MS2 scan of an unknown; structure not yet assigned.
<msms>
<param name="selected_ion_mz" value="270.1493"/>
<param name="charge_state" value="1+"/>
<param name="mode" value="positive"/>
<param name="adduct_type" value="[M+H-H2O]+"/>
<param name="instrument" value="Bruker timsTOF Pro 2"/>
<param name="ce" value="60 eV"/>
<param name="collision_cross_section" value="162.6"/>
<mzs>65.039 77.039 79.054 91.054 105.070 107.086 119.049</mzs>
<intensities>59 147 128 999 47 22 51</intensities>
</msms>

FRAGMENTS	119.049 C8H7O+, 91.054 C7H7+, 79.054 C6H7+, 77.039 C6H5+, 65.039 C5H5+
DIAGNOSTIC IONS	91.054 = benzyl/tropylium; 77.039 = phenyl
FORMULA	C17H21NO3
RDBE	8
GROUPS	amide, alcohol, benzene ring
SMILES	c1cccc2c1C(C(=O)NCC1(C3(O)CCC3)CC1)CO2
